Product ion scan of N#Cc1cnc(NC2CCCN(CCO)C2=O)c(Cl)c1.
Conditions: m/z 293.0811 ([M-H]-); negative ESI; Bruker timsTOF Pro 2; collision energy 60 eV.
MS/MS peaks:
91.0301(8) | 103.0297(10) | 116.0254(100) | 117.0468(7) | 118.0406(8) | 131.0595(3) | 142.0417(52) | 144.0613(4) | 152.0019(7) | 157.0278(11) | 170.0381(8) | 170.0731(3) | 184.0487(2)
CCS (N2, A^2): 165.7
